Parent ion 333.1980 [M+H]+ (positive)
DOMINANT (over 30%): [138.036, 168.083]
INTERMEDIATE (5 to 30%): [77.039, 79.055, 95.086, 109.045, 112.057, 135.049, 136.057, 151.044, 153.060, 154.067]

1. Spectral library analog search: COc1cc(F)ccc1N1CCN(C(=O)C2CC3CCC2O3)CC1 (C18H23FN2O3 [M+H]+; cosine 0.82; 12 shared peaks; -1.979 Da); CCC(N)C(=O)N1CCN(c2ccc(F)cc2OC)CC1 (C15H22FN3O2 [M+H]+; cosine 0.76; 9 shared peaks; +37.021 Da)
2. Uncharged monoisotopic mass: 332.1900
3. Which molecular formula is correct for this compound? C19H25FN2O2
4. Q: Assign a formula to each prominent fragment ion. 168.083 C9H11FNO+, 151.044 C8H6FNO+, 138.036 C7H5FNO+, 136.057 C8H7FN+, 109.045 C7H6F+
5. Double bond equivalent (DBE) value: 8
6. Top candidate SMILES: COc1cc(F)ccc1N1CCN(C(=O)C2CC2C2CCC2)CC1
7. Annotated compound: rac-1-[(1R,2S)-2-cyclobutylcyclopropanecarbonyl]-4-(4-fluoro-2-methoxyphenyl)piperazine
8. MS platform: Bruker timsTOF Pro 2
9. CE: 60 eV
10. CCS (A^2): 186.5
